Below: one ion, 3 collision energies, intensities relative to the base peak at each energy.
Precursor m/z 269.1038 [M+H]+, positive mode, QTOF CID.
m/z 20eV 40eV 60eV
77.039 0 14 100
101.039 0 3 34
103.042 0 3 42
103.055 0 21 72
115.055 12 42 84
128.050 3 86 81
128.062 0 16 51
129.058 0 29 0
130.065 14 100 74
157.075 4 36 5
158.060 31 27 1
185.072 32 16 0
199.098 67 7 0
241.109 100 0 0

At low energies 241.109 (C13H13N4O+) dominates the spectrum; 77.039 (C6H5+) does so at high energies.
1. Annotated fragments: 241.109 C13H13N4O+, 185.072 C11H9N2O+, 157.075 C10H9N2+, 77.039 C6H5+
2. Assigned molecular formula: C14H12N4O2
3. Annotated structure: Cc1nc(Cn2nc(-c3ccccc3)ccc2=O)no1
